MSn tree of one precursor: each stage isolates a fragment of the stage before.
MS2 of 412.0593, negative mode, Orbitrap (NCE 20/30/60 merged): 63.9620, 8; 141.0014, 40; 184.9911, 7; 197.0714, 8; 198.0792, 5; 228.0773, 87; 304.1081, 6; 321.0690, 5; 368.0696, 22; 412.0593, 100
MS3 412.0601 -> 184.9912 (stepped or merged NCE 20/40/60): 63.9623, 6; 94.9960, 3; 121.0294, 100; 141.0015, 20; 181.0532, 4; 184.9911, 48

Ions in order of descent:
C19H14N3O6S- -(C12H9N3O2)-> C7H5O4S-
The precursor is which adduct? [M-H]-. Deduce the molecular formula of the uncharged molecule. C19H15N3O6S. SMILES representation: c1cc(C(=O)O)cc(S(=O)(=O)Nc2cc(-c3cccnc3)c(C)cc2[N+](=O)[O-])c1. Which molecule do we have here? Alofanib.
